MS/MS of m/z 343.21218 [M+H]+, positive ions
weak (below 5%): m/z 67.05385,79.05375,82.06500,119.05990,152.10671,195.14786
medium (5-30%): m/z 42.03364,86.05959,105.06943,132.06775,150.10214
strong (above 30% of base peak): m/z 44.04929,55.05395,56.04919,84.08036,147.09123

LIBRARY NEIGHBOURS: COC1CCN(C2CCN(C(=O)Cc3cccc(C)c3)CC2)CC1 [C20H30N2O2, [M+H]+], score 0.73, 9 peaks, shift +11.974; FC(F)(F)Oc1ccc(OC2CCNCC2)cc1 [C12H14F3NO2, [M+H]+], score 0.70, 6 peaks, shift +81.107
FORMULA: C19H26N4O2
SMILES: CCc1nc2ccccc2n1C1CCN(C(=O)C(C)NC(C)=O)CC1
INSTRUMENT: Orbitrap ID-X
COLLISION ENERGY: NCE 60%
